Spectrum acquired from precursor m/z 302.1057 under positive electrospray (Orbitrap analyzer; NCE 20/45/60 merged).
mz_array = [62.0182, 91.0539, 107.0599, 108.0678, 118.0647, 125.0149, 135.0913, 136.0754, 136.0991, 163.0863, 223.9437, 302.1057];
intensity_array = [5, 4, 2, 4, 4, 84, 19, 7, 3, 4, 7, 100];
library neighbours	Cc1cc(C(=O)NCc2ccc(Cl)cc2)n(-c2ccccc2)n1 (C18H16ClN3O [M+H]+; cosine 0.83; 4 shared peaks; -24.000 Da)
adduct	[M+H]+
formula	C16H16ClN3O
smiles	O=C(NCc1ccccc1Cl)c1cc2c(nn1)CCCC2
